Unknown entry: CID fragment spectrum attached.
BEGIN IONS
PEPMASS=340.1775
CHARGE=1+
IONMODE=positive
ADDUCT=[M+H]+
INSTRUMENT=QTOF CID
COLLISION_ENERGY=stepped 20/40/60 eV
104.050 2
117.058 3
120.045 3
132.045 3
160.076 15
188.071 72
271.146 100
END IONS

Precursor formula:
C18H22N5O2+
Key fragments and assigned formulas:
271.146 C16H19N2O2+; 188.071 C11H10NO2+; 160.076 C10H10NO+; 132.045 C8H6NO+
Which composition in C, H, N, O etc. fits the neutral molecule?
C18H21N5O2
Give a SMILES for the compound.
O=C1CCCN1c1ccc(C(=O)N2CCCC2Cn2ccnn2)cc1
